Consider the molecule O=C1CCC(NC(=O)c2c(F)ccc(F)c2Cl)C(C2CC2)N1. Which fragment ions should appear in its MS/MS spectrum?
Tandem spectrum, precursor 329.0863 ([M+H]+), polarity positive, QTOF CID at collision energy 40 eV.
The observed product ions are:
major: 174.9764
moderate: 146.9815, 138.0917, 110.0970, 93.0704, 77.0388
minor: 192.0023, 121.0659, 95.0859, 91.0549, 79.0545
